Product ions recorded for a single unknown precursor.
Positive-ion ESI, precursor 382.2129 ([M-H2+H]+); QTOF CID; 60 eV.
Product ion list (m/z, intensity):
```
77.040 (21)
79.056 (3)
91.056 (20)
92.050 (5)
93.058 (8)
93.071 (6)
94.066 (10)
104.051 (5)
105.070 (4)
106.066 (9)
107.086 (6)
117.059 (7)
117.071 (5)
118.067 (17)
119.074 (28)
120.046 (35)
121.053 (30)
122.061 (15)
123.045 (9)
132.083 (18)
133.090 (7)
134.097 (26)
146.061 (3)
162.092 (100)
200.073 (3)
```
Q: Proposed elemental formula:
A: C22H29N3O3
Q: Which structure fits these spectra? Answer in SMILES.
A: Cc1cc(C(=O)NC2CCN(C(=O)c3cc(C)n(C4CC4)c3C)CC2)c(C)o1
Q: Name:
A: N-[1-(1-cyclopropyl-2,5-dimethyl-1H-pyrrole-3-carbonyl)piperidin-4-yl]-2,5-dimethylfuran-3-carboxamide
